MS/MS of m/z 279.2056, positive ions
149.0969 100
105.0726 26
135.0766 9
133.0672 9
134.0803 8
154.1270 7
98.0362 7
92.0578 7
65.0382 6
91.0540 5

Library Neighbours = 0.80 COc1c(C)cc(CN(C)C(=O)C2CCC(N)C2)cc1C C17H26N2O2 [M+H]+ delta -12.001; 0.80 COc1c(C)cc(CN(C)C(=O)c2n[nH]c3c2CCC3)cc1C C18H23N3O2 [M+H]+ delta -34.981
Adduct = [M+H]+
Neutral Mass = 278.1994
Formula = C16H26N2O2
Fragments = 149.0969 C10H13O+, 133.0672 C9H9O+, 105.0726 C8H9+, 91.0540 C7H7+, 65.0382 C5H5+
Name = 2-amino-N-[(4-methoxy-3,5-dimethylphenyl)methyl]-N,3-dimethylbutanamide
Smiles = COc1c(C)cc(CN(C)C(=O)C(N)C(C)C)cc1C
Instrument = Bruker timsTOF Pro 2
Collision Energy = 40 eV
Ccs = 171.6
